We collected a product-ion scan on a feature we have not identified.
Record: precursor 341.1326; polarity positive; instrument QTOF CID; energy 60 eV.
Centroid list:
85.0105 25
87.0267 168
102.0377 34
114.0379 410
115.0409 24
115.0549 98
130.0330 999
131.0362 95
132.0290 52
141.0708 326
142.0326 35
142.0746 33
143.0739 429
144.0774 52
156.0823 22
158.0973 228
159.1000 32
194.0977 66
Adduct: [M+H]+
Formula: C19H20N2O2S
Smiles: Cc1ccc2ccccc2c1NC(=O)CCn1c(C)c(C)sc1=O
